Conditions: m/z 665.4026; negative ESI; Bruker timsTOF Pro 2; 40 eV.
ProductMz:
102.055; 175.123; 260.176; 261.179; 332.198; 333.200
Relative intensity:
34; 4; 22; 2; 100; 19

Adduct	[2M-H]-
Formula	C18H27N3O3
Precursor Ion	C36H53N6O6-
Smiles	Cc1cccc(N2CCN(CCC(=O)N(C)CCC(=O)O)CC2)c1
